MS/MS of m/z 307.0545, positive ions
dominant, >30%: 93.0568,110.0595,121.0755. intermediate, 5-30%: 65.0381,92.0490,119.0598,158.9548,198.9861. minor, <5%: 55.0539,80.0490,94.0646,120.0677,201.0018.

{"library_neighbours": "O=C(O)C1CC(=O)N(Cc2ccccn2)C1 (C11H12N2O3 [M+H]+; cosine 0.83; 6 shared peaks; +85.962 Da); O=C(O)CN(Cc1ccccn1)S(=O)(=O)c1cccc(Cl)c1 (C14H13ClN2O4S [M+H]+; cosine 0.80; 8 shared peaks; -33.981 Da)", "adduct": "[M+H]+", "formula": "C13H15BrN4", "fragments": "158.9548 C4H4BrN2+, 121.0755 C7H9N2+, 119.0598 C7H7N2+, 93.0568 C6H7N+, 92.0490 C6H6N+", "groups": "tertiary amine; pyridine; pyrazole; aryl bromide", "smiles": "Brc1cnn(CC2CN(Cc3ccccn3)C2)c1", "name": "2-({3-[(4-bromo-1H-pyrazol-1-yl)methyl]azetidin-1-yl}methyl)pyridine", "instrument": "Orbitrap ID-X", "collision_energy": "60% (normalized)"}
